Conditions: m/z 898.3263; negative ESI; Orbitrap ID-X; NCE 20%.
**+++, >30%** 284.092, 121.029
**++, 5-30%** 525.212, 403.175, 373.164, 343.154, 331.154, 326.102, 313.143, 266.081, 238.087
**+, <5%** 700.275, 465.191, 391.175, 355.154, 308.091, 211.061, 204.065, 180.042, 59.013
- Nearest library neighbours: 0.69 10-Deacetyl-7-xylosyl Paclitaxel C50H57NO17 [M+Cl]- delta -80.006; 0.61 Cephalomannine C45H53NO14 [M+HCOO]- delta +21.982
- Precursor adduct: [M+HCOO]-
- Provide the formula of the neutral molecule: C47H51NO14
- Which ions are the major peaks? 284.092 C16H14NO4-; 266.081 C16H12NO3-; 121.029 C7H5O2-
- Equivalents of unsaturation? 23
- Class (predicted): Lipids and lipid-like molecules > Prenol lipids > Diterpenoids
- Contained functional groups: ester, amide, ketone, alcohol, benzene ring
- Identify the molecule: 7-Epitaxol
- Top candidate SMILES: CC(=O)OC1C(=O)C2(C)C(O)CC3OCC3(OC(C)=O)C2C(OC(=O)c2ccccc2)C2(O)CC(OC(=O)C(O)C(NC(=O)c3ccccc3)c3ccccc3)C(C)=C1C2(C)C
- Usual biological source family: Taxaceae
